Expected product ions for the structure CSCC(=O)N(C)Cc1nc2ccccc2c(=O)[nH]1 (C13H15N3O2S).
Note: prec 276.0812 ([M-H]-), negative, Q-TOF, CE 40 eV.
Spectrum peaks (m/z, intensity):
over 30%: m/z 145.0409 [C8H5N2O-] 188.0831 [C10H10N3O-]
5 to 30%: m/z 158.0491 [C9H6N2O-]
